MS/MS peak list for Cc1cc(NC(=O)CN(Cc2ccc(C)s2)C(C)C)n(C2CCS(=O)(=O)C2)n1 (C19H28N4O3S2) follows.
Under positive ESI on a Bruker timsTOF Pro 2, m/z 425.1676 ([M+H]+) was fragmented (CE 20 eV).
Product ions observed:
{111.0268, 100}
{315.1500, 8}
{327.1500, 9}
{425.1693, 30}
Collision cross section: 200.6
